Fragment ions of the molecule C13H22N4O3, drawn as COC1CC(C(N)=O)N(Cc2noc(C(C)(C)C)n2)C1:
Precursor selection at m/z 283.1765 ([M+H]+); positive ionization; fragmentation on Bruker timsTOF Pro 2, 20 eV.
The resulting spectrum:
100.0762,58 "C5H10NO+";122.0722,2 "C6H8N3+";129.1030,8 "C6H13N2O+";157.0979,52 "C7H13N2O2+";206.1299,3 "C11H16N3O+";238.1558,100 "C12H20N3O2+";283.1771,17 "C13H23N4O3+"
